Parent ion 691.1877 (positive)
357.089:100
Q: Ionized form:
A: [2M+Na]+
Q: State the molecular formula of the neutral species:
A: C16H18N2O4S
Q: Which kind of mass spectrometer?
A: Bruker timsTOF Pro 2
Q: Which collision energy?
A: 20 eV
Q: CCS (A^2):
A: 261.1
